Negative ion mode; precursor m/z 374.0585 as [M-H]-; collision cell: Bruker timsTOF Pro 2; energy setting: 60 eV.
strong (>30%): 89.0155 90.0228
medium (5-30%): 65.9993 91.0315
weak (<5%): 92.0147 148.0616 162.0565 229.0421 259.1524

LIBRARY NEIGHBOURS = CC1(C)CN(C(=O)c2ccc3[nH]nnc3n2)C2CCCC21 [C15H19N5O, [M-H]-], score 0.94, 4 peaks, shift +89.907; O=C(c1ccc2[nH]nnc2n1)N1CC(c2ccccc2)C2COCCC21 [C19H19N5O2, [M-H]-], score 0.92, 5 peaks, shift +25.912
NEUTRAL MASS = 375.0654
CANDIDATE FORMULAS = C17H15Cl2N5O (+1.1 ppm), C12H23ClNO6PS (-3.9 ppm), C13H18F4NO3PS (-6.2 ppm), C18H9F4N3O2 (+7.2 ppm), C16H14FN5OS2 (+9.1 ppm); 152 CHNOPSFCl formulas within 10 ppm
FORMULA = C17H15Cl2N5O
RDBE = 12
SMILES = c1(C(=O)N2CCC(c3c(Cl)cccc3Cl)CC2)ccc2[nH]nnc2n1
